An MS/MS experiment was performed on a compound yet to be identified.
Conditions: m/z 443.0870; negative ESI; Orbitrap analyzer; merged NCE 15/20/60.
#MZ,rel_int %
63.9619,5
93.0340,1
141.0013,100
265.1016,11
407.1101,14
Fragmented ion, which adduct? [M+Cl]-
Exact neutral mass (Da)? 408.1177
Annotate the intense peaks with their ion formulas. 407.1101 C19H23N2O4S2-, 265.1016 C13H17N2O2S-, 141.0013 C6H5O2S-, 63.9619 O2S-
In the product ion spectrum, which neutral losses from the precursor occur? ClH (hydrogen chloride) to 407.1101
From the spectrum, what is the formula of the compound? C19H24N2O4S2
Degrees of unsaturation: 9
Which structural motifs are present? aniline nitrogen, sulfonamide, benzene ring
2D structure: CC(C)CS(=O)(=O)Nc1ccc2c(c1)CCCN2S(=O)(=O)c1ccccc1
